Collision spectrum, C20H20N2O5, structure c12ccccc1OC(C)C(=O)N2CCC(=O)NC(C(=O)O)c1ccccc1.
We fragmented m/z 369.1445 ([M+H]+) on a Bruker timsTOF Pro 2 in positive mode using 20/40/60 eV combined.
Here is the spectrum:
(103.0542 3) (C8H7+)
(106.0654 3) (C7H8N+)
(107.0495 3) (C7H7O+)
(120.0448 39) (C7H6NO+)
(131.0493 4) (C9H7O+)
(133.0521 2) (C8H7NO+)
(148.0763 92) (C9H10NO+)
(164.0709 6) (C9H10NO2+)
(176.0711 44) (C10H10NO2+)
(218.0820 100) (C12H12NO3+)
(369.1445 3) (C20H21N2O5+)
Collision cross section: 189.7
